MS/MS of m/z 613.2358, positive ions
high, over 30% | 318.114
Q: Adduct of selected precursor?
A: [2M+Na]+
Q: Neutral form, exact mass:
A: 295.1242
Q: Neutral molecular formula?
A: C15H21NO3S
Q: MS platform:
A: Bruker timsTOF Pro 2
Q: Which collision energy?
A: 20/40/60 eV combined
Q: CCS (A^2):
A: 238.8
